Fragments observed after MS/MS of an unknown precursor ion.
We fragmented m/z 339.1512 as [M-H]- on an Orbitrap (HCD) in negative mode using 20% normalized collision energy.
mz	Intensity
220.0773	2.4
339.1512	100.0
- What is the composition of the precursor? C20H20FN2O2-
- What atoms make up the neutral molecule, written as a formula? C20H21FN2O2
- RDBE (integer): 11
- Groups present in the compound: lactam, ketone, aniline nitrogen, benzene ring, aryl fluoride
- Identify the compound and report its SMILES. Cc1ccc(CN2CC(C(=O)CNc3ccc(F)cc3)CC2=O)cc1
